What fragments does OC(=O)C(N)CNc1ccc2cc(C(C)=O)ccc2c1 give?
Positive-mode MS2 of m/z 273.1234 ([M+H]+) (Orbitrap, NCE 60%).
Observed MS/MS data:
strong (>30%): 43.018 [C2H3O+] 144.081 [C10H10N+] 156.081 [C11H10N+] 168.081 [C12H10N+] 198.092 [C13H12NO+]
medium (5-30%): 42.034 [C2H4N+] 76.039 [C2H6NO2+] 88.039 [C3H6NO2+] 128.062 [C10H8+] 129.070 [C10H9+] 141.070 [C11H9+] 154.041 [C11H6O+] 154.065 [C11H8N+] 155.073 [C11H9N+] 167.073 [C12H9N+] 197.071
